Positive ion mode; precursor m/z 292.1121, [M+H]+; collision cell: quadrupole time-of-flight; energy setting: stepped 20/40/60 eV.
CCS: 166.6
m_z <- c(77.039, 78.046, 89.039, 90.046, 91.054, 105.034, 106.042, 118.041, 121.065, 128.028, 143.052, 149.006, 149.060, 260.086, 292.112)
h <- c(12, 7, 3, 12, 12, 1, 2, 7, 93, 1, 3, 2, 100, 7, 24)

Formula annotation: C14H17N3O2S
Calculate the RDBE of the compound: 8
What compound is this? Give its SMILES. COC(=O)c1ccc(CSc2nc(C(C)C)n[nH]2)cc1
Structure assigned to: methyl 4-({[3-(propan-2-yl)-1H-1,2,4-triazol-5-yl]sulfanyl}methyl)benzoate
